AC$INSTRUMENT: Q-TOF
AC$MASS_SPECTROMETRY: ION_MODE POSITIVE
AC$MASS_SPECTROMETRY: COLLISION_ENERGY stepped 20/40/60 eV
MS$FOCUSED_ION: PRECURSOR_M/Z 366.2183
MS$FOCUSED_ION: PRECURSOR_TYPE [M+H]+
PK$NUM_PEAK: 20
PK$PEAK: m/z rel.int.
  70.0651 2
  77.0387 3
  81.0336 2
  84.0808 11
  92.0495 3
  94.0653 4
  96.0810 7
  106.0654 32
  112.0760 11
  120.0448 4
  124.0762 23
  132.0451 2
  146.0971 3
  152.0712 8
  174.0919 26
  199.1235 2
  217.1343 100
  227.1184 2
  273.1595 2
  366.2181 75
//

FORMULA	C22H27N3O2
FRAGMENTS	217.1343 C13H17N2O+, 174.0919 C11H12NO+, 124.0762 C7H10NO+, 112.0760 C6H10NO+, 106.0654 C7H8N+
SMILES	CCN(C(=O)CN1CCCC(C(=O)Nc2ccccc2)C1)c1ccccc1
